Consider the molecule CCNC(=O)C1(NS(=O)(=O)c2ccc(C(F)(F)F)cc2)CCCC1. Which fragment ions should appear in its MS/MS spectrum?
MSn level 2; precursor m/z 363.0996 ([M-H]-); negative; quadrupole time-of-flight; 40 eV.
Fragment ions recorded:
145.027 (12%)[C7H4F3-] 160.038 (57%)
161.022 (5%) 188.069 (6%)
208.989 (10%)[C7H4F3O2S-] 224.000 (100%)[C7H5F3NO2S-]
226.084 (35%) 363.098 (8%)[C15H18F3N2O3S-]
